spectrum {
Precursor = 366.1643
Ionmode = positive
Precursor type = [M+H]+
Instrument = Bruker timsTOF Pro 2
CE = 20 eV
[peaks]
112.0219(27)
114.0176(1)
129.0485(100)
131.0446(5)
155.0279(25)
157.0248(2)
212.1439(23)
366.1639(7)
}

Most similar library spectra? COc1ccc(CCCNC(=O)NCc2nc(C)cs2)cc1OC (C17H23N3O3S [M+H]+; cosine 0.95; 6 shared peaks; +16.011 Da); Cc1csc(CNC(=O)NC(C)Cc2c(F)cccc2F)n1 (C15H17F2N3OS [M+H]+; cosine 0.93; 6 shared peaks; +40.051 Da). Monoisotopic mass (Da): 365.1562. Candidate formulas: C21H23N3OS (+2.3 ppm), C13H19F4N7O (-4.6 ppm), C11H24F4N5O2P (-9.2 ppm), C11H18F3N9O2 (+9.5 ppm); 68 CHNOPSFCl formulas within 10 ppm. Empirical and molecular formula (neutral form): C21H23N3OS. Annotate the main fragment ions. 212.1439 C15H18N+, 155.0279 C6H7N2OS+, 129.0485 C5H9N2S+, 112.0219 C5H6NS+. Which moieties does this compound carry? urea, benzene ring, thiazole. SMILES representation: c1ccccc1C(CCNC(=O)NCc1nc(C)cs1)c1ccccc1.
